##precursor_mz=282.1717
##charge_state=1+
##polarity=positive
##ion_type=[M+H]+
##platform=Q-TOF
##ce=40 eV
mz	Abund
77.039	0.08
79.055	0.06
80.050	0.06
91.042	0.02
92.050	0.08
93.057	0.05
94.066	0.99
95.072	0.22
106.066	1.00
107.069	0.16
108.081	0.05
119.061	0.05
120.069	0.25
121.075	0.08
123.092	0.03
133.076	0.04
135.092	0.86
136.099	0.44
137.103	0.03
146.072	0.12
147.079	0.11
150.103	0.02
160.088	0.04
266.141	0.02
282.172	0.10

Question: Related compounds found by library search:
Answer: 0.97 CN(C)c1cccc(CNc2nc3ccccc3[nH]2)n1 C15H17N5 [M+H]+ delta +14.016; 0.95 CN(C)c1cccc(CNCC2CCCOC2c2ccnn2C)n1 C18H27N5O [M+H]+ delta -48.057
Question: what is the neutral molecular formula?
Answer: C16H19N5
Question: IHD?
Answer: 10
Question: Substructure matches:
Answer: benzene ring; pyridine; imidazole
Question: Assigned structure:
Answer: CN(C)c1cccc(CNc2nc3ccccc3n2C)n1
